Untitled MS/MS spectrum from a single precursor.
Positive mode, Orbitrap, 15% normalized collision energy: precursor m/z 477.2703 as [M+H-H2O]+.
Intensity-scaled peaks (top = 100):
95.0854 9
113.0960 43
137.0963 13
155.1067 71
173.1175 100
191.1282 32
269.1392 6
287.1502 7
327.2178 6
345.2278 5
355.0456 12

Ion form [M+H-H2O]+; neutral M computed as 477.2703 + 17.0033 = 494.2736.
We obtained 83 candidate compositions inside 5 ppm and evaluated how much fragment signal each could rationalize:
C24H46O6S2 0.0 ppm, 96%
C24H38N4O7 -0.9 ppm, 96%
C23H42O11 +1.8 ppm, 96%
Rather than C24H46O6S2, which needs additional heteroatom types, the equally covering C23H42O11 is selected (+1.8 ppm, RDBE 3).
Fragment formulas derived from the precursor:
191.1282 C9H19O4+, loss of C14H22O6
173.1175 C9H17O3+, loss of C14H24O7
155.1067 C9H15O2+, loss of C14H26O8
137.0963 C9H13O+, loss of C14H28O9
113.0960 C7H13O+, loss of C16H28O9
Structural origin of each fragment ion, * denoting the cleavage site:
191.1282 *OC(CC(O)CC(=O)O)C(C)CC
173.1175 *C(CC(O)CC(=O)O)C(C)CC
Taken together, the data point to CCC(C)C(CC(O)CC(=O)O)OC(=O)CC(O)CC(OC1OC(CO)C(O)C1O)C(C)CC (C23H42O11).
